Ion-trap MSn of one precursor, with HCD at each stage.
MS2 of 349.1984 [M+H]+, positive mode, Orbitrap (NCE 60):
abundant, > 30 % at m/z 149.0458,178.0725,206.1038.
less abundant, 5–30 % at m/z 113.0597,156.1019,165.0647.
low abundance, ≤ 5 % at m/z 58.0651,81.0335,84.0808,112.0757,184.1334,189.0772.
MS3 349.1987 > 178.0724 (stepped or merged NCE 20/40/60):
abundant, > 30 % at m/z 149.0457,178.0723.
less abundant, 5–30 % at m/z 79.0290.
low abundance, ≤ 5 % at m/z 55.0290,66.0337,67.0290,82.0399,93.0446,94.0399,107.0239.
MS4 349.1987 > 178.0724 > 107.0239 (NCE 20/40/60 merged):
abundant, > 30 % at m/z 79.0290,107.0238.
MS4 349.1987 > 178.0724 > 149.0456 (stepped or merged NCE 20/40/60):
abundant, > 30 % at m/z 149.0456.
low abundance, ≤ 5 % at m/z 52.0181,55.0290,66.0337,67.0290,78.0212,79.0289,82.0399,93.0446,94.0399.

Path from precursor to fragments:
C16H25N6O3+ -(C9H17NO2)-> C7H8N5O+ -(CH3N)-> C6H5N4O+
Formula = C16H24N6O3
Smiles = COC(=O)C1CCN(CCCNc2nc3c(cnn3C)c(=O)[nH]2)CC1
